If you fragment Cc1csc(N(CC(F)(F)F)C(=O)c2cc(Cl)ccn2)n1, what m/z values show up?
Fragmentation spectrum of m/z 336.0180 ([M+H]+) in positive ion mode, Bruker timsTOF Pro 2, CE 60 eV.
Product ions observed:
(130.0061) 3 / (111.9954) 100 / (84.9846) 2 / (76.0188) 18 / (75.0109) 2
